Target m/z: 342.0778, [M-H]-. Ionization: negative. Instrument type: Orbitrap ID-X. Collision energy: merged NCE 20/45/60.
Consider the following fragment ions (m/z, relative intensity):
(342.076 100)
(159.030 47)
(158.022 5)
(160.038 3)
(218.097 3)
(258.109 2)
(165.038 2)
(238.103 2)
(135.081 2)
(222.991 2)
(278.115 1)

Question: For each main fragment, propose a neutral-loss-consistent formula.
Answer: 160.038 C7H5F3N-; 158.022 C7H3F3N-
Question: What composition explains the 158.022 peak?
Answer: C7H3F3N-
Question: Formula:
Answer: C16H16F3NO2S
Question: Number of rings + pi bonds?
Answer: 8
Question: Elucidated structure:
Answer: Cc1cc(C)c(S(=O)(=O)Nc2cccc(C(F)(F)F)c2)c(C)c1
Question: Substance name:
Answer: m-3M3FBS
